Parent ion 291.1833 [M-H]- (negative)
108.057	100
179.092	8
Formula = C15H24N4O2
Fragments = 108.057 C5H6N3-
Smiles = Cc1nnccc1NC(=O)N(C)CC1(O)CCCCCC1
Instrument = Bruker timsTOF Pro 2
Collision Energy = 40 eV
